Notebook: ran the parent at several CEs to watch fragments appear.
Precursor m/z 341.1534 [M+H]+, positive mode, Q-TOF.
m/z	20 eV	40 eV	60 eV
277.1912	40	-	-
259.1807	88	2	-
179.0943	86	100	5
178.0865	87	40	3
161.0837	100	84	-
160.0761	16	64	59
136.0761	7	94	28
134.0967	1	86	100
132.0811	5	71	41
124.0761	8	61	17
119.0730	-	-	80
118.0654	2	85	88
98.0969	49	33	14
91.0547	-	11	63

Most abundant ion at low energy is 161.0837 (C10H11NO+); at high energy it is 134.0967 (C9H12N+).
1. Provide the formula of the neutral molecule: C16H24N2O4S
2. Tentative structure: CN(c1cccc(CCC(=O)O)c1)S(=O)(=O)N1CCCCCC1
